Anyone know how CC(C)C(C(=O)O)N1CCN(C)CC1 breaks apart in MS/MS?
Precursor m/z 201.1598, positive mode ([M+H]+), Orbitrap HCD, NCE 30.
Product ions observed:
58.065 : 5, 70.065 : 17, 98.084 : 3, 100.100 : 2, 101.107 : 5, 112.112 : 16, 155.154 : 100, 201.160 : 13
